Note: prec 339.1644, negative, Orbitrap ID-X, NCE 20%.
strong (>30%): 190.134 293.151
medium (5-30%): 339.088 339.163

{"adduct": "[M-H]-", "neutral_mass": "340.1722", "formula": "C19H24N4S", "smiles": "CCN(CC)c1ccc(C=NNC(=S)Nc2cccc(C)c2)cc1"}
